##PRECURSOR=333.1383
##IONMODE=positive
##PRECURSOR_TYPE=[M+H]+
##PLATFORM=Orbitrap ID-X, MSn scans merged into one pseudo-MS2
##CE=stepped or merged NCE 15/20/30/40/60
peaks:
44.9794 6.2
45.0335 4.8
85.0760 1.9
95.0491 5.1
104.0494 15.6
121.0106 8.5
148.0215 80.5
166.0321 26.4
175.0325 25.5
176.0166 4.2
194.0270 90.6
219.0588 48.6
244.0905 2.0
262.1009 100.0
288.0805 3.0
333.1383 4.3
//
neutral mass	332.1307
formula	C16H20N4O2S
rdbe	9
smiles	CCNC(=O)N1CCN(C(=O)c2nsc3ccc(C)cc23)CC1
